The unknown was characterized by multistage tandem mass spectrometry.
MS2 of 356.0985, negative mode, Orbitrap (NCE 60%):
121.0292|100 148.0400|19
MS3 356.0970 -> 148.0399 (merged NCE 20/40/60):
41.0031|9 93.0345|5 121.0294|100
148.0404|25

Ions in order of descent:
C15H18NO9- -(C7H12O7)-> C8H6NO2-
Question: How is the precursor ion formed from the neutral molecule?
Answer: [M+HCOO]-
Question: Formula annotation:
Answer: C14H17NO7
Question: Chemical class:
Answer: Organic oxygen compounds > Organooxygen compounds > Carbohydrates and carbohydrate conjugates
Question: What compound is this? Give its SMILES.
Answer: N#CCc1ccc(O)cc1OC1OC(CO)C(O)C(O)C1O
Question: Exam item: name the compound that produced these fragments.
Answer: Ehretioside B
Question: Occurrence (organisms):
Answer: Ehretia philippinensis
